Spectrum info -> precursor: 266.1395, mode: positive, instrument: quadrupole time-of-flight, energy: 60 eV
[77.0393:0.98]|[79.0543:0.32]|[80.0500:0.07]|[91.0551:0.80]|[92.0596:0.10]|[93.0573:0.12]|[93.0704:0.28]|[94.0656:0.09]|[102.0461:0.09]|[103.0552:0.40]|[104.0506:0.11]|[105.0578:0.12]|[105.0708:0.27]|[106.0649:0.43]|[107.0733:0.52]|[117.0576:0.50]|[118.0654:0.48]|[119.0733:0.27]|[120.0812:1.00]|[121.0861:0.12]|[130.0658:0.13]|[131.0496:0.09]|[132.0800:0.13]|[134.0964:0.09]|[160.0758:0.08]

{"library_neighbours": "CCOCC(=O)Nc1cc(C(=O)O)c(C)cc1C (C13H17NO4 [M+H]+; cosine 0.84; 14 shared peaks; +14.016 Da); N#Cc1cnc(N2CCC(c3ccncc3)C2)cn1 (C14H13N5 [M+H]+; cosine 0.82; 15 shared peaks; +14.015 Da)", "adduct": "[M+H]+", "formula": "C14H19NO4", "precursor_ion": "C14H20NO4+", "smiles": "C(=O)(O)c1cc(NC(=O)COC(C)C)c(C)cc1C"}
